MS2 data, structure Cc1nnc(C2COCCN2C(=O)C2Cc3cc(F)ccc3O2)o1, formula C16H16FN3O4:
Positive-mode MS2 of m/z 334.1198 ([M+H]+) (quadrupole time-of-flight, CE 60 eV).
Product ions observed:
# peak_mz	Relative
83.0297	10
85.0409	12
86.0611	33
109.0455	100
137.0400	14
Ion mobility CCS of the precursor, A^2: 171.9
